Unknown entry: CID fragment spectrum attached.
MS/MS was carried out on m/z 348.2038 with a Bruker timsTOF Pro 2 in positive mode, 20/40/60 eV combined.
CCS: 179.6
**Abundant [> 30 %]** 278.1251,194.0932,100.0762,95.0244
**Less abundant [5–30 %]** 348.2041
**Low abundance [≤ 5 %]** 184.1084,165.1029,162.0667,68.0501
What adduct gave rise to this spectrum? [M+H]+
From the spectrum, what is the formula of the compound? C17H25N5O3
Structural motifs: amide; methoxy; pyrrolidine; pyrazole
Identity: 5-[(2R,4R)-4-methoxy-1-[1-(pentan-3-yl)-1H-pyrazole-5-carbonyl]pyrrolidin-2-yl]-3-methyl-1,2,4-oxadiazole
Please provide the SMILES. CCC(CC)n1nccc1C(=O)N1CC(OC)CC1c1nc(C)no1
